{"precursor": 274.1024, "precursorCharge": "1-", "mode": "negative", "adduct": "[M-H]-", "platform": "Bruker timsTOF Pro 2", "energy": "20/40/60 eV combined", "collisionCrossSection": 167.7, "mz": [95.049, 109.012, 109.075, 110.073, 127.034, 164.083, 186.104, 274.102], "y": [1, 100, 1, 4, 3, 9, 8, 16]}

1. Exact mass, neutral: 275.1092
2. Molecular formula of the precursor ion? C14H16N3OS-
3. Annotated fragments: 164.083 C8H10N3O-; 110.073 C5H8N3-; 109.012 C6H5S-
4. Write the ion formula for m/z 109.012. C6H5S-
5. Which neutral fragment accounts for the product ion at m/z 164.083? C6H6S
6. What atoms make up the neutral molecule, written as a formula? C14H17N3OS
7. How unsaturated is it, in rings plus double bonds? 8
8. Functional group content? amide; thioether; benzene ring; pyrazole
9. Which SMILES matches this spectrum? N(C(=O)C(C)Sc1ccccc1)c1cc(C)nn1C
